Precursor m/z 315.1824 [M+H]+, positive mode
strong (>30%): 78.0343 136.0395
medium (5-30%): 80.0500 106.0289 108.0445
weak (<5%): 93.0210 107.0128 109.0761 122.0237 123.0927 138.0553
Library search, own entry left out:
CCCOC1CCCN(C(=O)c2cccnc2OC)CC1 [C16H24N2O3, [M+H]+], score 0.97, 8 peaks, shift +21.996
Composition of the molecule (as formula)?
C17H22N4O2
Which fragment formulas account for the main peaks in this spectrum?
136.0395 C7H6NO2+, 108.0445 C6H6NO+, 106.0289 C6H4NO+, 80.0500 C5H6N+, 78.0343 C5H4N+
Substructures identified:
amide, methoxy, pyridine, piperidine, pyrazole
Molecular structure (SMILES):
CCn1cc(C2CCN(C(=O)c3cccnc3OC)CC2)cn1
Instrument:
Bruker timsTOF Pro 2
Collision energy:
60 eV
